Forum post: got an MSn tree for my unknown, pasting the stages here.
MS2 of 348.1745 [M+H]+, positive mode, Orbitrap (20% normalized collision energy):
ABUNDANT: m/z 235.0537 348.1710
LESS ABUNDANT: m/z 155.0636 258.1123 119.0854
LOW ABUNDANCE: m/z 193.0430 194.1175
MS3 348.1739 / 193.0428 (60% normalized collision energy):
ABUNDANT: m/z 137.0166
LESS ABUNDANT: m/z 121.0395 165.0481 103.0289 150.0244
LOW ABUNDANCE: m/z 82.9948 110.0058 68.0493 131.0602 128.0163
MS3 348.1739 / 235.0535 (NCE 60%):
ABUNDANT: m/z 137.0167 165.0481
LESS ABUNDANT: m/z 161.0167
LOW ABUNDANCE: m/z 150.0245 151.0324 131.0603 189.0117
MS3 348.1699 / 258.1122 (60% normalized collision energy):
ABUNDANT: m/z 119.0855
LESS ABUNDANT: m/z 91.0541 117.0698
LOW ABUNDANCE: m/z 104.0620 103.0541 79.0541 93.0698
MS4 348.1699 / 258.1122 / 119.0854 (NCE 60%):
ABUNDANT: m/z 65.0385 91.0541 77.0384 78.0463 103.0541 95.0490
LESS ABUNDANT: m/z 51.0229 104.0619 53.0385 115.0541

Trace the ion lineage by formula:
C18H26N3O2S+, minus C9H17NO gives C9H9N2OS+
C18H26N3O2S+, minus C7H15N gives C11H11N2O2S+
Formula: C18H25N3O2S
Smiles: CCN1C(=O)C(CC(=O)NC2CCCCCC2)Sc2ncccc21
Name: N-CYCLOHEPTYL-2-{1-ETHYL-2-OXO-1H,2H,3H-PYRIDO[2,3-B][1,4]THIAZIN-3-YL}ACETAMIDE
